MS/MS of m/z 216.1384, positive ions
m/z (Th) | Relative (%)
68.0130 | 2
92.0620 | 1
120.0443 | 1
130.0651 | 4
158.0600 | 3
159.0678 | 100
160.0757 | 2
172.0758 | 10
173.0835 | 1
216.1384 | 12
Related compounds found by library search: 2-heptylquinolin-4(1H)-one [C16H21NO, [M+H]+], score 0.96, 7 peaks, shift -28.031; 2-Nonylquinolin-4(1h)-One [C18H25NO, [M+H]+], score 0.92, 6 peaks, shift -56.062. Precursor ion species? [M+H]+. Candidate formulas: C14H17NO (+0.5 ppm), C11H18FNO2 (-4.8 ppm). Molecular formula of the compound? C14H17NO. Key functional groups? benzene ring, pyridine. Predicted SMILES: CCCCCc1cc(=O)c2ccccc2[nH]1. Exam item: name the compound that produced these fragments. 2-Pentyl-1H-quinolin-4-one. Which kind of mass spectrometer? Orbitrap ID-X. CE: NCE 60.
